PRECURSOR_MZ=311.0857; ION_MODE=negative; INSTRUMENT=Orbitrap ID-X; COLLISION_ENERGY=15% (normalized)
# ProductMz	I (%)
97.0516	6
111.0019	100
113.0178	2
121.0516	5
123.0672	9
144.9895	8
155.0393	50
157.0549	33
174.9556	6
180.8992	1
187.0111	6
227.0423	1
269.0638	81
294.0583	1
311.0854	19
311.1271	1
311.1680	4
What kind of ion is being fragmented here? [M-H]-
Monoisotopic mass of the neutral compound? 312.0939
Possible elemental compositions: C15H10F2N6 (-1.7 ppm), C12H19F2O5P (-2.7 ppm), C25H12 (-3.0 ppm), C10H16N8S2 (-3.1 ppm); 29 CHNOPSFCl formulas within 5 ppm
What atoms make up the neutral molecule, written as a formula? C10H16N8S2
Major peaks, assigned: 269.0638 C9H13N6S2-; 187.0111 C5H7N4S2-; 157.0549 C5H9N4S-; 155.0393 C5H7N4S-; 123.0672 C5H7N4-; 111.0019 C4H3N2S-; 97.0516 C3H5N4-
Is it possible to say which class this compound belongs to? Azoles / Thiazoles
Annotated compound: Tiotidine
2D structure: CN=C(NC#N)NCCSCc1csc(N=C(N)N)n1
